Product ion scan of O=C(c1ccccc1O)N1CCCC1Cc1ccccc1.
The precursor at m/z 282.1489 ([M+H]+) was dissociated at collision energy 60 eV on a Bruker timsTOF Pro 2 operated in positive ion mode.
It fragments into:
mass/charge I label
121.029 1.00 C7H5O2+
91.055 0.93 C7H7+
93.034 0.48 C6H5O+
65.039 0.22 C5H5+
115.055 0.19 C9H7+
117.070 0.15 C9H9+
70.065 0.09 C4H8N+
105.070 0.05 C8H9+
129.070 0.03 C10H9+
130.077 0.03 C10H10+
128.062 0.03 C10H8+
77.039 0.03 C6H5+
CCS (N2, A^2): 163.1
